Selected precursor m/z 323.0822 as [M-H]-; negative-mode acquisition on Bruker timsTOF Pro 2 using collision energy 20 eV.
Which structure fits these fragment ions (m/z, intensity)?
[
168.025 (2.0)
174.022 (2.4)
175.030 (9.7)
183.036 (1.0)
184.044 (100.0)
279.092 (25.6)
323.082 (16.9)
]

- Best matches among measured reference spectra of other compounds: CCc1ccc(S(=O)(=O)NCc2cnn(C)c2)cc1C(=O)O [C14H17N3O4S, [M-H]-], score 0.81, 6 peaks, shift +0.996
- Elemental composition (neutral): C13H16N4O4S
- Major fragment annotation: 279.092 C12H15N4O2S-, 184.044 C8H10NO2S-, 175.030 C4H7N4O2S-
- What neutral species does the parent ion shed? CO2 (carbon dioxide) to 279.092
- Translate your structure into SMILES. Cc1c(S(=O)(=O)NCc2cnn(C)n2)ccc(C)c1C(=O)O
